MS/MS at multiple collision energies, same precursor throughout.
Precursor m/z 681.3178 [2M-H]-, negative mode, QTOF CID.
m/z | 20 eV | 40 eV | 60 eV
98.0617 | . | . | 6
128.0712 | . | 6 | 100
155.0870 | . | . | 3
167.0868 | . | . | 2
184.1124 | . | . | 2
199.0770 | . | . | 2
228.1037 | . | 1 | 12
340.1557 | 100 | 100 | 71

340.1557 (C20H22NO4-) is most intense at low collision energy but is overtaken by 128.0712 (C6H10NO2-) at high collision energy.
Fragments	340.1557 C20H22NO4-; 228.1037 C14H14NO2-; 128.0712 C6H10NO2-
Formula	C20H23NO4
Smiles	O=C(O)C(CNC(=O)C1CCCOC1)Cc1ccc2ccccc2c1
Name	2-[(naphthalen-2-yl)methyl]-3-[(oxan-3-yl)formamido]propanoic acid
